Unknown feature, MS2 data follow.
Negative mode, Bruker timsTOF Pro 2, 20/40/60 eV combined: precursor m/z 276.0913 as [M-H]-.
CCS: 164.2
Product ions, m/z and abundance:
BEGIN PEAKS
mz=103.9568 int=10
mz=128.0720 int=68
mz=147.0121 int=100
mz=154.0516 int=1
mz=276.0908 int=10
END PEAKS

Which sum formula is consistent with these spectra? C11H19NO5S
What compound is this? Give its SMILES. CC(C)S(=O)(=O)CC(=O)NC1(C(=O)O)CCCC1
What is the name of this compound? 1-[2-(propane-2-sulfonyl)acetamido]cyclopentane-1-carboxylic acid
